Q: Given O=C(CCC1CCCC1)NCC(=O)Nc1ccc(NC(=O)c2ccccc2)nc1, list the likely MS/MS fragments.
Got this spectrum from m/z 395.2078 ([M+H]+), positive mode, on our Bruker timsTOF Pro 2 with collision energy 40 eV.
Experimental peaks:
377.1974:13 271.1198:98 253.1094:100 226.0986:15 214.0980:72 208.0878:9 196.0878:70 154.1237:5 152.0819:14 150.0661:10 133.0403:12 125.0965:22 121.0399:7 107.0858:34 105.0340:54 95.0607:5 93.0449:5 81.0704:6 79.0545:36 77.0389:12
